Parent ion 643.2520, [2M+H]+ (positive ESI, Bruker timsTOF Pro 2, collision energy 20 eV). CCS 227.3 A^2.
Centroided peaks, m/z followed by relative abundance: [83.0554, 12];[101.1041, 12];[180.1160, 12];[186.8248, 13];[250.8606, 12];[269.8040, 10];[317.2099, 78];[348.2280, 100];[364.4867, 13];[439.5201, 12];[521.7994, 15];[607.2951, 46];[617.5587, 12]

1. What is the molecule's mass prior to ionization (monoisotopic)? 321.1226
2. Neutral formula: C17H15N5O2
3. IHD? 13
4. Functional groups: amide; benzene ring; pyridine
5. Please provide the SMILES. O=C(Nc1ccc(-c2nnc[nH]2)cc1)c1cc2c([nH]c1=O)CCC2
